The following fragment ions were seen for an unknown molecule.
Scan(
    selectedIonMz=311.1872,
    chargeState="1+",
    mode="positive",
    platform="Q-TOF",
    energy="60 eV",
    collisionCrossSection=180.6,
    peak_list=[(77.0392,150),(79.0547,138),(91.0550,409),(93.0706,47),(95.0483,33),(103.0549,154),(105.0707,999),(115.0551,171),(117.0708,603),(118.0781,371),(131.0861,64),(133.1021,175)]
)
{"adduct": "[M+H]+", "neutral_mass": "310.1794", "precursor_ion": "C18H23N4O+", "fragments": "117.0708 C9H9+, 105.0707 C8H9+, 91.0550 C7H7+", "diagnostic_ions": "91.0550 = benzyl/tropylium; 77.0392 = phenyl", "formula": "C18H22N4O", "rdbe": "10", "groups": "amide, aniline nitrogen, benzene ring, pyrimidine", "smiles": "c1cc(C(C)C)ccc1CN(C(=O)c1cncnc1N)C1CC1"}
